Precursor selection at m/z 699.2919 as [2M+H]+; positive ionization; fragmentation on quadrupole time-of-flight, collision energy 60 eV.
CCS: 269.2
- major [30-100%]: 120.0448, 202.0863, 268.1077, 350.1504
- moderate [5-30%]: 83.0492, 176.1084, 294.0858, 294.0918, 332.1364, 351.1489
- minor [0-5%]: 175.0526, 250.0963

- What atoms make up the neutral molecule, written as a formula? C20H19N3O3
- Exercise: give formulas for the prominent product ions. 350.1504 C20H20N3O3+, 294.0858 C16H12N3O3+, 268.1077 C15H14N3O2+, 250.0963 C15H12N3O+, 202.0863 C12H12NO2+, 176.1084 C11H14NO+, 120.0448 C7H6NO+, 83.0492 C5H7O+
- Translate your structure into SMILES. N(C(=O)C1CC1C)c1ccc(C(=O)Nc2ccc3oc(C)nc3c2)cc1
